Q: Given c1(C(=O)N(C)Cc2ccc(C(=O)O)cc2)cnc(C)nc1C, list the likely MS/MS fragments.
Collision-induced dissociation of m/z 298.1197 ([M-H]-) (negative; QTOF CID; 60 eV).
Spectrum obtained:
+++ (>30%) | 107.060 [C6H7N2-]
++ (5-30%) | 162.067 [C8H8N3O-] 106.053
+ (<5%) | 148.051 [C7H6N3O-] 147.043 [C9H7O2-] 105.046 [C6H5N2-]
